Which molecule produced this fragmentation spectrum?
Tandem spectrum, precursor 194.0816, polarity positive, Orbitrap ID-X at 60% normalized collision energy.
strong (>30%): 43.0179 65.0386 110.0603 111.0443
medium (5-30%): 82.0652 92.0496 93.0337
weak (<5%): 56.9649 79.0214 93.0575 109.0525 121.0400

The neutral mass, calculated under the [M+H]+ assumption, is 194.0816 - 1.0073 = 193.0743 Da.
Neutral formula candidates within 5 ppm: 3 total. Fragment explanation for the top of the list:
C10H11NO3 +2.2 ppm, 97%
C8H13F2NS +3.3 ppm, 23%
C7H12FNO4 -3.7 ppm, 19%
The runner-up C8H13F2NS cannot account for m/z 110.0603, which C10H11NO3 explains as C6H8NO+.
The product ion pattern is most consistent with C10H11NO3 (mass error +2.2 ppm, RDBE 6).
Top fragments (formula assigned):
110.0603 C6H8NO+, loss of C4H4O2
109.0525 C6H7NO+, loss of C4H5O2
93.0575 C6H7N+, loss of C4H5O3
93.0337 C6H5O+, loss of C4H7NO2
92.0496 C6H6N+, loss of C4H6O3
82.0652 C5H8N+, loss of C5H4O3
65.0386 C5H5+, loss of C5H7NO3
43.0179 C2H3O+, loss of C8H9NO2
The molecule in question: Diacetamate (C10H11NO3), SMILES CC(=O)Nc1ccc(OC(C)=O)cc1.
Isomers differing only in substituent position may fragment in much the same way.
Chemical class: Benzenoids / Phenol esters
